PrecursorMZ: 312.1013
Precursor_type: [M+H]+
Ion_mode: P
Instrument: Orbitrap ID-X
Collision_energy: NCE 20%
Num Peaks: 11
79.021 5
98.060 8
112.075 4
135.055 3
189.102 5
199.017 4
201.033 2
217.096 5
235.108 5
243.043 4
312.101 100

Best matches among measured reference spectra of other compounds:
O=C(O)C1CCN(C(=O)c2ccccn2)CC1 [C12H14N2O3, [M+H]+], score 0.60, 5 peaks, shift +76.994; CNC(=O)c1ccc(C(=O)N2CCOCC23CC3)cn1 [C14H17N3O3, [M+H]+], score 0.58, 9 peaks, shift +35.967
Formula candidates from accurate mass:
C13H17N3O4S (+0.1 ppm), C12H15FN5O2P (-2.3 ppm), C10H18FN3O5S (-3.5 ppm); 22 CHNOPSFCl formulas within 5 ppm
What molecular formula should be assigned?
C13H17N3O4S
Give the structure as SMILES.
CNS(=O)(=O)c1ccc(C(=O)N2CCOCC23CC3)cn1
